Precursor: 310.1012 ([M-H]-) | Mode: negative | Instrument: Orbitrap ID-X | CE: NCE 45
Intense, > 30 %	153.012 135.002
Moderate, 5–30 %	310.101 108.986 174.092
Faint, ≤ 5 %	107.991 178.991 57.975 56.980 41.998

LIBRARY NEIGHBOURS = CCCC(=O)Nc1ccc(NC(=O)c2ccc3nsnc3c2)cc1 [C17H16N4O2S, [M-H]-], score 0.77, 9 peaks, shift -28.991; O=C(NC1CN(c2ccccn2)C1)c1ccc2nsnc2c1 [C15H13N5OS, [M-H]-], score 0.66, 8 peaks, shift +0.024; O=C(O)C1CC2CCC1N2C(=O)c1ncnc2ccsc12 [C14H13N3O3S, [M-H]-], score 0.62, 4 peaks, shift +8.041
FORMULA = C17H17N3OS
FRAGMENTS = 174.092 C11H12NO-; 135.002 C6H3N2S-
GROUPS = amide, benzene ring
SMILES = c1(NC(=O)c2ccc3nsnc3c2)ccccc1C(C)CC
